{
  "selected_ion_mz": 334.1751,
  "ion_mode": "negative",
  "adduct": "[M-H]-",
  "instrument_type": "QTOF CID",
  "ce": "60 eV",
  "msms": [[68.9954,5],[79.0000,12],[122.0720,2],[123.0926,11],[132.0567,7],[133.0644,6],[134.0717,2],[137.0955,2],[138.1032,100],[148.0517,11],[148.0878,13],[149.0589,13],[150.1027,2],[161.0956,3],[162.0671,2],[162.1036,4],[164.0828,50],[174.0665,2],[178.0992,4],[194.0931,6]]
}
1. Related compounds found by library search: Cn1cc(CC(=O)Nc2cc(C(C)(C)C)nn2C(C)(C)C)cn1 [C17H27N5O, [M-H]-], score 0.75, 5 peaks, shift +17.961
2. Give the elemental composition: C15H24F3N3O2
3. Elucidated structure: CC(C)(C)c1cc(NC(=O)COCC(F)(F)F)n(C(C)(C)C)n1
4. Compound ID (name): N-(1,3-di-tert-butyl-1H-pyrazol-5-yl)-2-(2,2,2-trifluoroethoxy)acetamide
